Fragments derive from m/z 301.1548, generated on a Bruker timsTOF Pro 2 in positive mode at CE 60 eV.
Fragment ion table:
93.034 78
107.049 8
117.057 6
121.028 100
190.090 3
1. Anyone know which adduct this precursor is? [M+H-CH3OH]+
2. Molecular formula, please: C18H24N2O4
3. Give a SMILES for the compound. COC(C)(C(=O)N1CCN(C(=O)c2ccc(O)cc2)CC1)C1CC1
